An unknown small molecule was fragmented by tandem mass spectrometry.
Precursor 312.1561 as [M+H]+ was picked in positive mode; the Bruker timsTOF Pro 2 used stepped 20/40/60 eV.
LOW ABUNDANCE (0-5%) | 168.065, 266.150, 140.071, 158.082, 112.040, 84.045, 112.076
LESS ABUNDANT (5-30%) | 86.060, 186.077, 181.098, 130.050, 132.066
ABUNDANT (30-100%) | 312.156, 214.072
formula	C14H21N3O5
smiles	CC(C)(C)c1noc(CCC(=O)N2CCOC(C(=O)O)C2)n1
